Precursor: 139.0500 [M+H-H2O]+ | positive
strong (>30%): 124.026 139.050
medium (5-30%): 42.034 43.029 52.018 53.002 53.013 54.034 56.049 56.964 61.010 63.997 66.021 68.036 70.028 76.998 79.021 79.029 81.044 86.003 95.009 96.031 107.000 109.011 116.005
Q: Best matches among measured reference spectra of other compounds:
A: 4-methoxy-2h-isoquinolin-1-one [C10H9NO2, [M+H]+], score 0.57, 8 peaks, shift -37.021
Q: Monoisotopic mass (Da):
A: 156.0535
Q: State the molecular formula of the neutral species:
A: C6H8N2O3
Q: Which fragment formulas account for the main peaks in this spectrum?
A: 124.026 C5H4N2O2+; 107.000 C5HNO2+; 96.031 C4H4N2O+; 81.044 C4H5N2+; 79.029 C4H3N2+
Q: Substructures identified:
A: carboxylic acid, methoxy, pyrazole
Q: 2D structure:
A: COc1cc(C(=O)O)nn1C
Q: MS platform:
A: Orbitrap ID-X
Q: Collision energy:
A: merged NCE 20/30/60
